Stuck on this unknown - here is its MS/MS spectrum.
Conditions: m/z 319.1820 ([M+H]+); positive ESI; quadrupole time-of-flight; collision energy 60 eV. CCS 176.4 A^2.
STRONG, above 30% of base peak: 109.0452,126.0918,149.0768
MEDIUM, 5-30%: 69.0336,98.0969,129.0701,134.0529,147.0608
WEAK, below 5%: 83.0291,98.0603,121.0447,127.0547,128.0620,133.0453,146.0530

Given [M+H]+, one obtains M = 319.1820 - 1.0073 = 318.1747 Da.
My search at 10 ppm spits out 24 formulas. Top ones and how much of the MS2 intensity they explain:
C18H23FN2O2 +1.2 ppm, 100%
C11H20F2N8O +6.0 ppm, 91%
C14H19FN8 +9.6 ppm, 75%
Of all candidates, C18H23FN2O2 explains the product ions best (+1.2 ppm, RDBE 8).
So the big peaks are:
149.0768 C10H10F+, loss of C8H14N2O2
147.0608 C10H8F+, loss of C8H16N2O2
134.0529 C9H7F+, loss of C9H17N2O2
133.0453 C9H6F+, loss of C9H18N2O2
129.0701 C10H9+, loss of C8H15FN2O2
126.0918 C7H12NO+, loss of C11H12FNO
109.0452 C7H6F+, loss of C11H18N2O2; fluorobenzyl
98.0969 C6H12N+, loss of C12H12FNO2
69.0336 C4H5O+, loss of C14H19FN2O
Proposed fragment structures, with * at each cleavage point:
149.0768 *C1CCCc2ccc(F)cc21
147.0608 *C1CCCc2ccc(F)cc21
134.0529 *CCCc1ccc(F)cc1*
133.0453 *CCCc1ccc(F)cc1*
The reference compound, CCC(C(=O)NC1CCCc2ccc(F)cc21)N1CCCC1=O, has the formula C18H23FN2O2.
